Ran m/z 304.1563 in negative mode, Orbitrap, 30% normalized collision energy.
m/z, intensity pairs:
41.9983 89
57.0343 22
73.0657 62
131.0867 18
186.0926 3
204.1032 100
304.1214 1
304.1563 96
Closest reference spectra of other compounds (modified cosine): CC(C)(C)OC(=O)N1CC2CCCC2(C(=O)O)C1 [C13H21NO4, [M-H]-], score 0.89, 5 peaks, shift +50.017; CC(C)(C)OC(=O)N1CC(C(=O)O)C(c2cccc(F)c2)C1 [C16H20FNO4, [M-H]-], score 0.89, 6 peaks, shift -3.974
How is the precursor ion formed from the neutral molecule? [M-H]-
Exact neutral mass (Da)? 305.1627
Candidate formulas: C10H23N7O2S (+0.6 ppm), C14H24FNO5 (-0.9 ppm), C18H19N5 (-1.5 ppm), C17H23NO4 (+2.8 ppm), C15H28FNS2 (-3.7 ppm); 7 CHNOPSFCl formulas within 5 ppm
Which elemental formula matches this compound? C17H23NO4
What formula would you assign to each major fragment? 204.1032 C12H14NO2-; 186.0926 C12H12NO-; 131.0867 C10H11-; 73.0657 C4H9O-; 57.0343 C3H5O-; 41.9983 CNO-
Marker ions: 41.9983 = cyanate
Best-matching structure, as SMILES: Cc1ccc(C2CN(C(=O)OC(C)(C)C)CC2C(=O)O)cc1
